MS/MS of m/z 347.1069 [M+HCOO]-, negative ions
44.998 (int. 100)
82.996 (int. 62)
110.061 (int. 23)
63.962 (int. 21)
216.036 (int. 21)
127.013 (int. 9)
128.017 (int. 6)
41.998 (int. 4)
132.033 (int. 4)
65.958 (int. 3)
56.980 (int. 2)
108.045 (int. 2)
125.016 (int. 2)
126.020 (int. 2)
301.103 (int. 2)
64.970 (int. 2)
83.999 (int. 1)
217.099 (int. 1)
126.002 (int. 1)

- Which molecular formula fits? C16H18N2O2S
- Which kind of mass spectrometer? Orbitrap ID-X
- Energy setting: 60% (normalized)
